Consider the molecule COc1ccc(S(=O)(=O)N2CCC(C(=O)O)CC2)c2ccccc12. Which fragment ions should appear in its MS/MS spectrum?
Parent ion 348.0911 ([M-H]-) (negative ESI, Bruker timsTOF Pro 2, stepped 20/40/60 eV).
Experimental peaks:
Strong (30-100%) | 142.043 [C10H6O-],304.102 [C16H18NO3S-],348.092 [C17H18NO5S-]
Medium (5-30%) | 157.066 [C11H9O-],158.037,170.061,206.005,221.027 [C11H9O3S-],234.024 [C11H8NO3S-],236.039 [C11H10NO3S-]
Weak (0-5%) | 64.971 [HO2S-],77.965 [NO2S-]
